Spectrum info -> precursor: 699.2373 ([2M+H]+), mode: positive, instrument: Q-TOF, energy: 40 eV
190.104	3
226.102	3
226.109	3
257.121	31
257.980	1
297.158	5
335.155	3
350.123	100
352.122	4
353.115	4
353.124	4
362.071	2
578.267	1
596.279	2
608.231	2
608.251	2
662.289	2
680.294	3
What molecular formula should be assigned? C18H20FNO3S. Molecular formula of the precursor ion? C36H41F2N2O6S2+. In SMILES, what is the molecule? CCS(=O)(=O)c1ccc(N2CCOC(c3cccc(F)c3)C2)cc1. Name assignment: 4-[4-(ethanesulfonyl)phenyl]-2-(3-fluorophenyl)morpholine.
